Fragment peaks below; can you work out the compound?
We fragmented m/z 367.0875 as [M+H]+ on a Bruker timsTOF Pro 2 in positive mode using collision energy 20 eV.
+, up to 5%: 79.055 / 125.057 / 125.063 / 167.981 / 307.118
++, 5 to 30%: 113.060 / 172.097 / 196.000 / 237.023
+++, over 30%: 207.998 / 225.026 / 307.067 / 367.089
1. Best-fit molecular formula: C17H19ClN2O3S
2. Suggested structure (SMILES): O=C(O)CC1(NCc2nc(-c3cccc(Cl)c3)cs2)CCOCC1
